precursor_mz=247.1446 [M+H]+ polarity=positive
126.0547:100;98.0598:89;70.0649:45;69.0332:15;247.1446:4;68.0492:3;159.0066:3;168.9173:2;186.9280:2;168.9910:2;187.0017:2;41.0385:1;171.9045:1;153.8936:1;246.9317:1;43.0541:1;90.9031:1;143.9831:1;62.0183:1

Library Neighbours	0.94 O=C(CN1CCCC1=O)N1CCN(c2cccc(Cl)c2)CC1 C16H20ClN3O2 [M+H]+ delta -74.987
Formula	C14H18N2O2
Fragments	126.0547 C6H8NO2+, 98.0598 C5H8NO+, 70.0649 C4H8N+, 69.0332 C4H5O+
Class	Amino acids, peptides, and analogues
Smiles	Cc1cccc(C)c1NC(=O)CN1CCCC1=O
Name	Nefiracetam
Instrument	Orbitrap ID-X
Collision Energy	merged NCE 15/20/60
